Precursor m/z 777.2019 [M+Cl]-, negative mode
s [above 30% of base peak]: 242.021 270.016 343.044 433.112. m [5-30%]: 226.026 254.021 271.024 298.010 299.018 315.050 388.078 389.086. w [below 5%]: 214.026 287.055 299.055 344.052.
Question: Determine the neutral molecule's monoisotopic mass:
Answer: 742.2320
Question: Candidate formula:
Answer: C33H42O19
Question: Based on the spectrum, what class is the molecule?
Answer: Flavonoids / Flavonoid glycosides
Question: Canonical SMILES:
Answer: CC1OC(OCC2OC(Oc3c(-c4ccc(OCCO)c(OCCO)c4)oc4cc(OCCO)cc(O)c4c3=O)C(O)C(O)C2O)C(O)C(O)C1O
Question: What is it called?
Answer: Troxerutin
Question: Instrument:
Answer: Orbitrap ID-X, MSn scans merged into one pseudo-MS2
Question: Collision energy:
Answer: merged NCE 20/30/40/60
